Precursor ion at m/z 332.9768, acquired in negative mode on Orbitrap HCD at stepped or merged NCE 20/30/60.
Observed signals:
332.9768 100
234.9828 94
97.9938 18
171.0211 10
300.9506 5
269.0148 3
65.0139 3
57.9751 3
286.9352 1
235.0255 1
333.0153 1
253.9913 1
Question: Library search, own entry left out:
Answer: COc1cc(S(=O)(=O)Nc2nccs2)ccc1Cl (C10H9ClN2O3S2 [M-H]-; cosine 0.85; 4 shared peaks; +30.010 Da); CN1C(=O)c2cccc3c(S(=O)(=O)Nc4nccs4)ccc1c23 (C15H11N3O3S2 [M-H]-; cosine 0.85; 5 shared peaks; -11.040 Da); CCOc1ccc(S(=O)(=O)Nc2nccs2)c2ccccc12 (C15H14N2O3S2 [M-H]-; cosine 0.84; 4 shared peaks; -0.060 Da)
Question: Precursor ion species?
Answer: [M-H]-
Question: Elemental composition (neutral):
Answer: C11H11ClN2O4S2
Question: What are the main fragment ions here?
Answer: 234.9828 C8H8ClO4S-, 171.0211 C8H8ClO2-, 97.9938 C3H2N2S-
Question: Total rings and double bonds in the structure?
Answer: 7
Question: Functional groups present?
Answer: methoxy, sulfonamide, benzene ring, thiazole, aryl chloride
Question: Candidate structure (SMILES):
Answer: COc1cc(S(=O)(=O)Nc2nccs2)c(OC)cc1Cl
